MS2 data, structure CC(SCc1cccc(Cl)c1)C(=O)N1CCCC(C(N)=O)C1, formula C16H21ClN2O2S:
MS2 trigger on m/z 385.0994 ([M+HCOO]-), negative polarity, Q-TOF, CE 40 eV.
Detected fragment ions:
# mass/charge  Relative intensity
108.0460  6
125.0726  9
127.0887  100
156.9888  11
183.1164  6
213.0677  3
213.0746  3
214.0774  4
Collision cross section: 186.9
